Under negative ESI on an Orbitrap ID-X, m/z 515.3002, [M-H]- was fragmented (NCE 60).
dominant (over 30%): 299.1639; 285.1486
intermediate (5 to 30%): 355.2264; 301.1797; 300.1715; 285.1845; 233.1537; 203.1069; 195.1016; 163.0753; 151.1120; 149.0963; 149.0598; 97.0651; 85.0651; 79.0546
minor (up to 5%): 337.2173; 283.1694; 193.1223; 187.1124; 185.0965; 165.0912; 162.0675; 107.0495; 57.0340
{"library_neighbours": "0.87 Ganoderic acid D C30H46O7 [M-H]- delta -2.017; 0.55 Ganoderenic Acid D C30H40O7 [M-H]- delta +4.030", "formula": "C30H44O7", "fragments": "301.1797 C19H25O3-; 299.1639 C19H23O3-; 285.1486 C18H21O3-; 151.1120 C10H15O-; 149.0598 C9H9O2-", "class": "Triterpenoids", "name": "Ganoderic acid A", "smiles": "CC(CC(=O)CC(C)C1CC(O)C2(C)C3=C(C(=O)CC12C)C1(C)CCC(=O)C(C)(C)C1CC3O)C(=O)O", "main_genus": "Ganoderma"}
